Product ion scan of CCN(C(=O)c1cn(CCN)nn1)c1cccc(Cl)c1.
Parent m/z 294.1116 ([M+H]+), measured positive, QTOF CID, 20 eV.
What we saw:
large (above 30% of base peak): 201.1024; 71.0610
medium (5-30%): 214.1103; 188.0947; 249.0791; 223.0638; 251.0699; 111.0557
Collision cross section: 164.5
